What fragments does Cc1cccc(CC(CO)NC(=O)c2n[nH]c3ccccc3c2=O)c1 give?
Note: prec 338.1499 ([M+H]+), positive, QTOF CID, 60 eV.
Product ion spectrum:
<masses>145.040 105.071 90.034 117.045 172.051 89.039 91.055 77.039 79.055 103.055 131.086 116.063 115.055 173.034 129.070 92.050 119.086</masses>
<heights>100.0 96.0 67.6 47.2 24.7 21.3 18.4 16.9 16.8 11.5 10.0 9.0 5.3 4.9 3.7 3.7 2.9</heights>
Collision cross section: 180.2
